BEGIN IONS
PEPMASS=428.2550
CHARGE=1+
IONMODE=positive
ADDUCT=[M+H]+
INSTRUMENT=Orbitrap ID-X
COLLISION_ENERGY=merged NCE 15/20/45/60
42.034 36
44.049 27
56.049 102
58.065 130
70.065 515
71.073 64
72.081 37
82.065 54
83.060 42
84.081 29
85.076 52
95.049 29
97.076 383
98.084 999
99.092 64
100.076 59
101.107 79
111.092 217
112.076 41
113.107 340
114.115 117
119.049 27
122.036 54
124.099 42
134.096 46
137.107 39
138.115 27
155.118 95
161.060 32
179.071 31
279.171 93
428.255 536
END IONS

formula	C24H33N3O4
class	Benzenoids > Phenol ethers > Anisoles
name	ranolazine
smiles	COc1ccccc1OCC(O)CN1CCN(CC(=O)Nc2c(C)cccc2C)CC1
